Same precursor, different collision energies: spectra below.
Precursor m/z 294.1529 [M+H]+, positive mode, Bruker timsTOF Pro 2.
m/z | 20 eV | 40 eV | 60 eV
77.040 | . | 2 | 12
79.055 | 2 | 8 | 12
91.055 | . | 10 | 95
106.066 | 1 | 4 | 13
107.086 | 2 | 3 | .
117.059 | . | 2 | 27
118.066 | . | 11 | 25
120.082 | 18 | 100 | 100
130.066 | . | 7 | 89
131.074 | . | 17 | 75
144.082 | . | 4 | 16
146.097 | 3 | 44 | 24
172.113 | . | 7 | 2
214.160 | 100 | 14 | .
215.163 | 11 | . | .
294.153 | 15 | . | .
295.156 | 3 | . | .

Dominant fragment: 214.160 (C15H20N+) at low energy, 120.082 (C8H10N+) at high energy.
1. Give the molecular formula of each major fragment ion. 214.160 C15H20N+; 146.097 C10H12N+; 144.082 C10H10N+; 131.074 C9H9N+; 130.066 C9H8N+; 120.082 C8H10N+; 118.066 C8H8N+; 106.066 C7H8N+
2. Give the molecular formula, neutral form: C16H23NO2S
3. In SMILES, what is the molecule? CS(=O)(=O)Cc1ccccc1NCC1CCC2CC2C1
